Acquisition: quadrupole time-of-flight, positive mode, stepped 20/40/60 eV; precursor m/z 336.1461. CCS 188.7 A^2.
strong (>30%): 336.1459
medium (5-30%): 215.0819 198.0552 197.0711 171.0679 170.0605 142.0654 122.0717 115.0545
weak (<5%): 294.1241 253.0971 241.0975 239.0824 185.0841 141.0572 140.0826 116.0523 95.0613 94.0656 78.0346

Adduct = [M+H]+
Candidate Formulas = C15H18FN5O3 (-1.6 ppm), C18H17N5O2 (+1.8 ppm), C13H23FN3O4P (-6.6 ppm); 50 CHNOPSFCl formulas within 10 ppm
Formula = C18H17N5O2
Fragments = 215.0819 C12H11N2O2+; 198.0552 C12H8NO2+; 197.0711 C12H9N2O+; 170.0605 C11H8NO+; 142.0654 C10H8N+; 122.0717 C6H8N3+
Smiles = O=C(NC1CCc2ncnn2C1)c1cccc(Oc2ccncc2)c1
